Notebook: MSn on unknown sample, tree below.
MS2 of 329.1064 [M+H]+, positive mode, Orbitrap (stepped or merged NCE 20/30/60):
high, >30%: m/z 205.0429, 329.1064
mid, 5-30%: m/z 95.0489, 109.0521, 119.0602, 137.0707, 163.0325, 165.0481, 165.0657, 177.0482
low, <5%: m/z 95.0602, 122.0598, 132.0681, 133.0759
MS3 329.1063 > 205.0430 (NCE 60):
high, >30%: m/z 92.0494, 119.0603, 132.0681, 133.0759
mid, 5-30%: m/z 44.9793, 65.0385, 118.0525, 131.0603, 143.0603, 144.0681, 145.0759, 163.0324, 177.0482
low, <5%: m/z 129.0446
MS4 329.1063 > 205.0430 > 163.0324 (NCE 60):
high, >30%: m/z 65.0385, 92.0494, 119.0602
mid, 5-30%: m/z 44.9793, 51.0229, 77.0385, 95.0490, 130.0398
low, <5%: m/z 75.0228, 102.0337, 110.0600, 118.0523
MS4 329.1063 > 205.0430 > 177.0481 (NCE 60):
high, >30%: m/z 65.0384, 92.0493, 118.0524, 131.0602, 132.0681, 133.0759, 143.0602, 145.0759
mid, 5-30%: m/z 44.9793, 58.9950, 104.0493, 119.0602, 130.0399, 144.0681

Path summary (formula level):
C16H17N4O2S+ -(C6H8N2O)-> C10H9N2OS+ -(C2H2O)-> C8H7N2S+
C16H17N4O2S+ -(C6H8N2O)-> C10H9N2OS+ -(CO)-> C9H9N2S+
{"formula": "C16H16N4O2S", "smiles": "N(N=Cc1ccc(C)o1)C(=O)CSc1nc2ccccc2n1C", "name": "2-[(1-methyl-1H-benzimidazol-2-yl)sulfanyl]-N'-[(5-methyl-2-furyl)methylene]acetohydrazide"}
